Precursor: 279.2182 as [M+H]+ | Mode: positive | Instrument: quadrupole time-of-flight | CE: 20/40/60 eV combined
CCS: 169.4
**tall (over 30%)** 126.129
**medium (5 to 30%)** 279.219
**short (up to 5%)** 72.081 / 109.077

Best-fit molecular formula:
C15H26N4O
What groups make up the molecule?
amide; tertiary amine; imidazole
SMILES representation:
c1cn(C)c(CCNC(=O)C(C)N2CCCCCC2)n1
